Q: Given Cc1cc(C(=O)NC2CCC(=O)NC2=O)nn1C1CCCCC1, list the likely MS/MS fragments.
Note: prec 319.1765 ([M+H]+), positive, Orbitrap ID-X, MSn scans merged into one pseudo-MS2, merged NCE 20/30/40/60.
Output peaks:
Dominant, above 30% of base peak:
55.0542 [C4H7+] 109.0396 [C5H5N2O+] 127.0502 [C5H7N2O2+] 191.1178 [C11H15N2O+] 209.1287
Intermediate, 5-30%:
53.0386 [C4H5+] 54.0338 [C3H4N+] 83.0855 [C6H11+]
